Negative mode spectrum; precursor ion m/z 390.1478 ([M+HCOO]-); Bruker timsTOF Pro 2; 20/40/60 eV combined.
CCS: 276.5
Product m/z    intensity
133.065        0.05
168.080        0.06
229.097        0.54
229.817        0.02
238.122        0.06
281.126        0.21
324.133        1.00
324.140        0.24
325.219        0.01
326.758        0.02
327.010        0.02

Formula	C18H20FN3O3
Smiles	Cc1ccc(-c2cnc(CCC(=O)N3CC(F)CC3C(N)=O)o2)cc1
